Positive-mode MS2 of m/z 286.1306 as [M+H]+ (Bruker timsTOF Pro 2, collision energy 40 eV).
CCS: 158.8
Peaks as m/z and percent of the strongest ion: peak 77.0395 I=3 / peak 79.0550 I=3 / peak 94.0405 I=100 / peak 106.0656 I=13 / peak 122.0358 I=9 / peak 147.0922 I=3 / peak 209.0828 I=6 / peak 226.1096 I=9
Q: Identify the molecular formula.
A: C14H15N5O2
Q: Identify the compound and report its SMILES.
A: CC(=O)Nc1cccc(NC(=O)c2nccnc2N)c1C
